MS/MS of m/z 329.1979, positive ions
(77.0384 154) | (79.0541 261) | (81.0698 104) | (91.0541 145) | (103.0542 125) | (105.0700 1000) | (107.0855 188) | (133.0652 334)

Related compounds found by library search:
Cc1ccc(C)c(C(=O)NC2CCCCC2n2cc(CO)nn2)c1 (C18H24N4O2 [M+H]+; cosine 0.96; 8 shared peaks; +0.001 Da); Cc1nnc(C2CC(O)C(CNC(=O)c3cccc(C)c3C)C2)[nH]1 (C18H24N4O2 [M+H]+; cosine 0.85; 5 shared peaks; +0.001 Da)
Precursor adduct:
[M+H]+
Neutral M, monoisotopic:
328.1899
Candidate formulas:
C18H24N4O2 (+2.1 ppm), C11H21FN10O (+6.8 ppm), C16H23F3N4 (+9.6 ppm); 29 CHNOPSFCl formulas within 10 ppm
Assigned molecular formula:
C18H24N4O2
Key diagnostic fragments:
77.0384 = phenyl
Candidate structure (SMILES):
Cc1cccc(C(=O)NC2CCCCC2n2cc(CO)nn2)c1C
MS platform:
Bruker timsTOF Pro 2
Energy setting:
60 eV
Collision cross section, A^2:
182.5
